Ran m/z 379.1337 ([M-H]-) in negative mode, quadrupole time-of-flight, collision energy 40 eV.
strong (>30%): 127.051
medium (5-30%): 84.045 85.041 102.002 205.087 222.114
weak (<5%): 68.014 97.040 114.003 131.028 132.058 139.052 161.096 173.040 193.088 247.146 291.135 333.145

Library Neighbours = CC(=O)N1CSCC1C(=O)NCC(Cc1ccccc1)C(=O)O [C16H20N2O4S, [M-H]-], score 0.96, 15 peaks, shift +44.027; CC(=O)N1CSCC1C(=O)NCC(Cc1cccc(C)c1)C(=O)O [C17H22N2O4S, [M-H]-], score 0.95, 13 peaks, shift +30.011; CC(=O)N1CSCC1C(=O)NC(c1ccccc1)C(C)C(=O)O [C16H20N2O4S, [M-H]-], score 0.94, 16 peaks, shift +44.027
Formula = C18H24N2O5S
Smiles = CCOc1ccc(CC(CNC(=O)C2CSCN2C(C)=O)C(=O)O)cc1
Name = 3-[(3-acetyl-1,3-thiazolidin-4-yl)formamido]-2-[(4-ethoxyphenyl)methyl]propanoic acid
